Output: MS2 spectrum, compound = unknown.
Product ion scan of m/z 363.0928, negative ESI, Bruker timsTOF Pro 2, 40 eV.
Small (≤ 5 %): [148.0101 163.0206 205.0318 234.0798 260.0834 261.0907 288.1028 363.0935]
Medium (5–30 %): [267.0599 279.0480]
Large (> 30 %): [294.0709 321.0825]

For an [M-H]- ion, the uncharged species has mass 363.0928 + 1.0073 = 364.1001 Da.
Elemental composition C19H16N4O2S (+1.9 ppm, RDBE 14), picked from 130 formulas within 10 ppm.
Reading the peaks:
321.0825 C17H13N4OS-, loss of ketene (C2H2O)
294.0709 C16H12N3OS-, loss of C3H3NO
Pieces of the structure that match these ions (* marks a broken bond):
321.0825 *Nc1nc2ccc(NC(=O)c3cn(C)c4ccccc34)cc2s1
294.0709 *c1nc2ccc(NC(=O)c3cn(*)c4ccccc34)cc2s1
Output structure CC(=O)Nc1nc2ccc(NC(=O)c3cn(C)c4ccccc34)cc2s1, formula C19H16N4O2S.
